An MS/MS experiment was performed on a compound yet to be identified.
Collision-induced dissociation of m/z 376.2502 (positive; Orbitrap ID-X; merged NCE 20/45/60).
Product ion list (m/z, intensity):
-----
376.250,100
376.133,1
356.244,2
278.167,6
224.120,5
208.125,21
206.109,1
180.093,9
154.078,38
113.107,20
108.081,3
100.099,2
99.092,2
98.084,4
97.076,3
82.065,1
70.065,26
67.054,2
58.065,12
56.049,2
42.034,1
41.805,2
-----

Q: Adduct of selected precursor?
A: [M+H]+
Q: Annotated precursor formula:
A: C20H31FN5O+
Q: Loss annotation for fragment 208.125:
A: C9H16N2O
Q: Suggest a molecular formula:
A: C20H30FN5O
Q: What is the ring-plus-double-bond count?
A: 8
Q: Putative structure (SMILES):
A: CCc1ncnc(N2CCC(OCC#CCN3CCN(C)CC3)CC2)c1F
